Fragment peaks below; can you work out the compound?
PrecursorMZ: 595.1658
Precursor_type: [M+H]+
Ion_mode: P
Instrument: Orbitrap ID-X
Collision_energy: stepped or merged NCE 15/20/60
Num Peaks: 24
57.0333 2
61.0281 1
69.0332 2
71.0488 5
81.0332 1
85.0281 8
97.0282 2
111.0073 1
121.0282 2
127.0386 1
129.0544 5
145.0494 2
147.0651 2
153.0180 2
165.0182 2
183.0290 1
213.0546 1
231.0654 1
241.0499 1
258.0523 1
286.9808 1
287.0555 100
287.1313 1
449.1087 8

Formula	C27H30O15
Class	Phenylpropanoids and polyketides > Flavonoids > Flavonoid glycosides
Smiles	CC1OC(OC2C(Oc3cc(O)c4c(=O)c(O)c(-c5ccc(O)cc5)oc4c3)OC(CO)C(O)C2O)C(O)C(O)C1O
Name	kaempferol-7-O-hexosyl(1-2)deoxyhexoside
Reported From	Camellia sinensis
